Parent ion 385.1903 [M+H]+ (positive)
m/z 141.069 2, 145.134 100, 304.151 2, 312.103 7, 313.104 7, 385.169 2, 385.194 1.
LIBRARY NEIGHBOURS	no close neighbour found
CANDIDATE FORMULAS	C17H28N4O4S (-0.3 ppm), C22H28ClF3 (-0.4 ppm), C16H30ClFN2O5 (+0.8 ppm), C17H25F5N2O2 (-1.6 ppm); 79 CHNOPSFCl formulas within 10 ppm
FORMULA	C17H28N4O4S
PRECURSOR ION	C17H29N4O4S+
FRAGMENTS	312.103 C13H18N3O4S+, 145.134 C7H17N2O+
SMILES	CNS(=O)(=O)Cc1ccc(CNC(=O)N(C)CC(=O)NC(C)(C)C)cc1
INSTRUMENT	Bruker timsTOF Pro 2
COLLISION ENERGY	20 eV
CCS	195.9
